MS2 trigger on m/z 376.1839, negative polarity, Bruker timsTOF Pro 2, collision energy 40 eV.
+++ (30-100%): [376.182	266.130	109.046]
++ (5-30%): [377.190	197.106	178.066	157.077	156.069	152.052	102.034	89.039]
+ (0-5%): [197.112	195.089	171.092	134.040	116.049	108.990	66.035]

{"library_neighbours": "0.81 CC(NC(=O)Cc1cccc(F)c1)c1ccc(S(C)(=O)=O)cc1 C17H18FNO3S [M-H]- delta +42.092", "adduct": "[M-H]-", "formula": "C23H24FN3O", "precursor_ion": "C23H23FN3O-", "fragments": "266.130 C16H16N3O-, 156.069 C10H8N2-, 152.052 C8H7FNO-, 109.046 C7H6F-, 102.034 C7H4N-", "smiles": "Cc1cc(F)ccc1C(=O)NC1CC2CCC(C1)N2Cc1ccc(C#N)cc1"}
